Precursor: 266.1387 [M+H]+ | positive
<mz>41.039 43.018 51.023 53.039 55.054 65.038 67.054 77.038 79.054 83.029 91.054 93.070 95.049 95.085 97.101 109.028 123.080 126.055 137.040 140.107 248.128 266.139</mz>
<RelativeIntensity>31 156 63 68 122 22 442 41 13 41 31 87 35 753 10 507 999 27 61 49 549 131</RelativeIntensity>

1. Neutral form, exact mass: 265.1314
2. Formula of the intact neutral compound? C14H19NO4
3. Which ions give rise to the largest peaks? 248.128 C14H18NO3+, 123.080 C8H11O+, 109.028 C6H5O2+, 95.085 C7H11+, 67.054 C5H7+
4. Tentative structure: Cc1occc1C(=O)NC1CCCCCC1C(=O)O
5. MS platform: Orbitrap ID-X, MSn scans merged into one pseudo-MS2
6. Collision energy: merged NCE 15/20/30/40/60
